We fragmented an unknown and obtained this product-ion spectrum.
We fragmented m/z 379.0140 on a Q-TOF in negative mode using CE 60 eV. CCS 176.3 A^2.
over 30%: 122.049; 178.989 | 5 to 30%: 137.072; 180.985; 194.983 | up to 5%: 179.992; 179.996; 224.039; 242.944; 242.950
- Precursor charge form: [M-H]-
- Anyone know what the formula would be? C14H12ClF3N2O3S
- Structure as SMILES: Cc1ccn(C)c(=O)c1NS(=O)(=O)c1cc(Cl)cc(C(F)(F)F)c1
- Compound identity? 3-chloro-N-(1,4-dimethyl-2-oxo-1,2-dihydropyridin-3-yl)-5-(trifluoromethyl)benzene-1-sulfonamide
